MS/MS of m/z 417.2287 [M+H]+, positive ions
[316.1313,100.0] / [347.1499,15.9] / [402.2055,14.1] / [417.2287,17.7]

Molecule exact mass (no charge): 416.2199
Molecular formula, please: C24H32O6
Assigned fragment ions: 402.2055 C23H30O6+; 347.1499 C19H23O6+; 316.1313 C18H20O5+
Structural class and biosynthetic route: Shikimates and Phenylpropanoids / Lignans / Dibenzocyclooctadienes lignans
What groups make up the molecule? methoxy; benzene ring
Compound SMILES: COc1cc2c(c(OC)c1OC)-c1c(cc(OC)c(OC)c1OC)CC(C)C(C)C2
Substance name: schisandrin A
Instrument: Orbitrap ID-X
CE: NCE 30%
